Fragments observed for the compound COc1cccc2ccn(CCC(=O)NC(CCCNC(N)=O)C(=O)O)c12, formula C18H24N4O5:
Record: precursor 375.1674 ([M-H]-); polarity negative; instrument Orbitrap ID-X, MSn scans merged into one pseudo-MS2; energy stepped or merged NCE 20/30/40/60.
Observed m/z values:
Dominant (over 30%):
146.061,131.082,131.037
Intermediate (5 to 30%):
185.092,141.103,83.061,70.029,41.998
Minor (up to 5%):
332.160
